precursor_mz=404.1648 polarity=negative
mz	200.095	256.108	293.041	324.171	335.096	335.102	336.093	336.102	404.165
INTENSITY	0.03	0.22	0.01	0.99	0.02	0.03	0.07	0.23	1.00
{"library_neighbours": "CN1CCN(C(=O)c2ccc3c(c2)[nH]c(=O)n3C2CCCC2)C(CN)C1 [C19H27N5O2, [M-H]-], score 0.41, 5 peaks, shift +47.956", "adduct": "[M-H]-", "neutral_mass": "405.1722", "formula": "C20H27N3O4S", "fragments": "336.102 C15H18N3O4S-; 324.171 C19H22N3O2-; 256.108 C14H14N3O2-", "rdbe": "9", "smiles": "CS(=O)(=O)C1CCCN(C(=O)c2ccc3c(c2)[nH]c(=O)n3C2CCCC2)CC1", "instrument": "Bruker timsTOF Pro 2", "collision_energy": "40 eV", "ccs": "210.7"}
